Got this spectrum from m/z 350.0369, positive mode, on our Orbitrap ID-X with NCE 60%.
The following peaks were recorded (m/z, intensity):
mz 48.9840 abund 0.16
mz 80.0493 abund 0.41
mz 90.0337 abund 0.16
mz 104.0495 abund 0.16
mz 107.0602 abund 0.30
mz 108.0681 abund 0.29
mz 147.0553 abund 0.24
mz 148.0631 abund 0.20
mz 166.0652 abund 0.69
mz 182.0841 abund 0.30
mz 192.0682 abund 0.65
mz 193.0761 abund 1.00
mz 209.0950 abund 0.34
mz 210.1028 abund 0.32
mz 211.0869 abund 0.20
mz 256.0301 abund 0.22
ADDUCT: [M+H]+
FORMULA: C15H12ClN3O3S
FRAGMENTS: 210.1028 C13H12N3+; 193.0761 C13H9N2+; 192.0682 C13H8N2+
SMILES: O=C(CCl)Nc1cccc(NC2=NS(=O)(=O)c3ccccc32)c1
